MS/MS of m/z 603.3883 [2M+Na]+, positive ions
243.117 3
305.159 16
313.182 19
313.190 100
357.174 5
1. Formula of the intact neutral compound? C17H26N2O2
2. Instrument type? Bruker timsTOF Pro 2
3. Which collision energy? 60 eV
4. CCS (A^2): 252.0
